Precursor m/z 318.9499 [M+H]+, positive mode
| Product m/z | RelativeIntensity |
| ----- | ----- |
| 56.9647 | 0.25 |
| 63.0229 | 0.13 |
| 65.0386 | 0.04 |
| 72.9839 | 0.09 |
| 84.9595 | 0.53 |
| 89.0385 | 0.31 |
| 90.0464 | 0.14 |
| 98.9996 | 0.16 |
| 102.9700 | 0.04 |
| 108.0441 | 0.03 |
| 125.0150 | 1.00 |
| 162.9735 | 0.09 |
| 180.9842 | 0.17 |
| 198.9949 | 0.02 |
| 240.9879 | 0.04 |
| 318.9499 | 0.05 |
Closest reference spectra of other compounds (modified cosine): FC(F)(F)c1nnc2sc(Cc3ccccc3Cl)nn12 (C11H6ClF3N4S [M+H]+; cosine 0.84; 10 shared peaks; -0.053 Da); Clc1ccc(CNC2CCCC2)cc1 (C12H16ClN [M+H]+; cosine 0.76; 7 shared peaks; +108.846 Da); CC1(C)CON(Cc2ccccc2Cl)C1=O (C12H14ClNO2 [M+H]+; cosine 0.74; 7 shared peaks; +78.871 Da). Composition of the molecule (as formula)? C10H8ClIN2. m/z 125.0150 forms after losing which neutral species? C3H3IN2. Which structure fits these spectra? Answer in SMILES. Clc1ccccc1Cn1cc(I)cn1. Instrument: Orbitrap ID-X, MSn scans merged into one pseudo-MS2. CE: merged NCE 20/30/40/60.
